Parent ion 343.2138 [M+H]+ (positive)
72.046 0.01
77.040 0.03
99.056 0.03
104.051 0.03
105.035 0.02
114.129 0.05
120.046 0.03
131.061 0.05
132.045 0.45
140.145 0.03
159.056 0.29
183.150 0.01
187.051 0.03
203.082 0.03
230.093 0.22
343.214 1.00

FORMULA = C19H26N4O2
PRECURSOR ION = C19H27N4O2+
FRAGMENTS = 230.093 C12H12N3O2+, 159.056 C9H7N2O+, 131.061 C8H7N2+, 114.129 C7H16N+
SMILES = n1cc(=O)c2ccccc2n1CC(=O)NCCN1CCCCC1CC
INSTRUMENT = Bruker timsTOF Pro 2
COLLISION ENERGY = 20/40/60 eV combined
CCS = 183.1
